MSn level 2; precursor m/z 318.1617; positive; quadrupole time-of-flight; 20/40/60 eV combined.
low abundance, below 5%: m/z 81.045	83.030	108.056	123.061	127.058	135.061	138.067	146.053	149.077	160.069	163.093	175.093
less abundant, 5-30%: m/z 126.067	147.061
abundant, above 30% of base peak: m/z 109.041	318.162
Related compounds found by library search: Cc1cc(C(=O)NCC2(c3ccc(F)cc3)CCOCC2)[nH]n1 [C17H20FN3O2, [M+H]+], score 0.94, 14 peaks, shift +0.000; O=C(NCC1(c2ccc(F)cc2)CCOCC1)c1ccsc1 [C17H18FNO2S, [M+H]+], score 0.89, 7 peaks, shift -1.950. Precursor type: [M+H]+. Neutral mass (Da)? 317.1540. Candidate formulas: C17H20FN3O2 (+1.5 ppm), C11H22F3N3O4 (-5.7 ppm), C10H25FN3O5P (+8.9 ppm), C13H16FN9 (+9.9 ppm); 30 CHNOPSFCl formulas within 10 ppm. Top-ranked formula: C17H20FN3O2. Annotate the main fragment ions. 147.061 C10H8F+. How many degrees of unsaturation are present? 9. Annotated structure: Cn1cnc(C(=O)NCC2(c3ccc(F)cc3)CCOCC2)c1.
